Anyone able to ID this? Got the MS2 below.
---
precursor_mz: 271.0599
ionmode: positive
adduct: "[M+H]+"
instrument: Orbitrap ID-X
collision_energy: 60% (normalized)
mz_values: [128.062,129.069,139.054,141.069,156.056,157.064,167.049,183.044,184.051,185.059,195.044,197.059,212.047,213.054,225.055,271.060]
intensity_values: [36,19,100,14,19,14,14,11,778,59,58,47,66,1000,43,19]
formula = C15H10O5
smiles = O=C(O)COc1ccc2c(=O)c3ccccc3oc2c1
